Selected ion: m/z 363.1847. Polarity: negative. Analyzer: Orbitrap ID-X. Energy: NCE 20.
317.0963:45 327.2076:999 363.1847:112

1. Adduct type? [M+Cl]-
2. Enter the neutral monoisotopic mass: 328.2151
3. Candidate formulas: C20H28N2O2 (+0.7 ppm), C15H29ClN6 (+3.3 ppm), C15H28F4N2O (+4.6 ppm); 13 CHNOPSFCl formulas within 5 ppm
4. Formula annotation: C20H28N2O2
5. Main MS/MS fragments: 327.2076 C20H27N2O2-
6. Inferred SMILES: O=C(Nc1ccccc1NC(=O)C1CCCCC1)C1CCCCC1
7. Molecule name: N-{2-[(cyclohexylcarbonyl)amino]phenyl}cyclohexanecarboxamide
